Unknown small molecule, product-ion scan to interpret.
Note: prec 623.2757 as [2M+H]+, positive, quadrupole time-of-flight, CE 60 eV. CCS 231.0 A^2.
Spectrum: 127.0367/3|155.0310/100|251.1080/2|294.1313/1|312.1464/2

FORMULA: C16H19F2NO3
SMILES: C(CC(=O)O)C1CCCN(C(=O)c2ccc(C)c(F)c2F)C1
